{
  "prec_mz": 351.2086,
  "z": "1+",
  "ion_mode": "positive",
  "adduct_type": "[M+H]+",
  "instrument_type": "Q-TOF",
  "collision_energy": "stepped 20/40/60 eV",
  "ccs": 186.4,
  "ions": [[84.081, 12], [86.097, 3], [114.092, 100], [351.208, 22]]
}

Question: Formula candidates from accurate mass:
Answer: C20H31O3P (+0.7 ppm), C19H27FN2O3 (+2.1 ppm), C17H29F3N2S (+2.8 ppm), C15H26N8S (+3.5 ppm), C19H30N2O2S (-4.2 ppm); 34 CHNOPSFCl formulas within 10 ppm
Question: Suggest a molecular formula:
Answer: C19H27FN2O3
Question: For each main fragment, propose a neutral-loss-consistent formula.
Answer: 114.092 C6H12NO+, 86.097 C5H12N+, 84.081 C5H10N+
Question: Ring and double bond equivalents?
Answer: 7
Question: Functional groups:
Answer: amide; alcohol; tertiary amine; benzene ring; piperidine; morpholine; aryl fluoride
Question: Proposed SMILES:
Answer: CCN1CCOCC1C(=O)N1CCC(O)(Cc2cccc(F)c2)CC1
